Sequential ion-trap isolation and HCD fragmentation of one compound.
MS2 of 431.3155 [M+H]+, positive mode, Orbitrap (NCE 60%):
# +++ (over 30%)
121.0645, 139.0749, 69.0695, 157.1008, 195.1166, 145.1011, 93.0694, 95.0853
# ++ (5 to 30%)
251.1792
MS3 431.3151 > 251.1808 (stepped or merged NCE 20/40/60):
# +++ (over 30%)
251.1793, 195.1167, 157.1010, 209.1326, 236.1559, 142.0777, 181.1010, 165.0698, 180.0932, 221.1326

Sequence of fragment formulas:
C27H43O4+ -(C8H20O4)-> C19H23+
- What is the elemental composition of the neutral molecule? C27H42O4
- What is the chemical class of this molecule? Lipids and lipid-like molecules > Prenol lipids
- Can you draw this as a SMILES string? CC1CCC2(OC1)OC1CC3C4CC=C5CC(O)CC(O)C5(C)C4CCC3(C)C1C2C
- Identify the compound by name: (25RS)-Ruscogenin
- Typical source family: Asparagaceae
